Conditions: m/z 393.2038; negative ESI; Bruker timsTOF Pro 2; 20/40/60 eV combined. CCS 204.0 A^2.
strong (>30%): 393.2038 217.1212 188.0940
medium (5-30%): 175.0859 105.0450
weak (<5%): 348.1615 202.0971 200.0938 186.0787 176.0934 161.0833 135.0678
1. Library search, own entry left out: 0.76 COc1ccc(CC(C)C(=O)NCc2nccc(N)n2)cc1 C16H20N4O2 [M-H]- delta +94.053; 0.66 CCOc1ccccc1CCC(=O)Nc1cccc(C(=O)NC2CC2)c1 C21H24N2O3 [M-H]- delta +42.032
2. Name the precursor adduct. [M-H]-
3. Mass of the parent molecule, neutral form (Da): 394.2117
4. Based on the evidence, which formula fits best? C21H26N6O2
5. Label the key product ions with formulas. 217.1212 C10H13N6-; 188.0940 C9H10N5-; 175.0859 C10H11N2O-
6. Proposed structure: CCc1nnc(C2CN(C(=O)CCCc3ccc(OC)cc3)Cc3c[nH]nc32)[nH]1
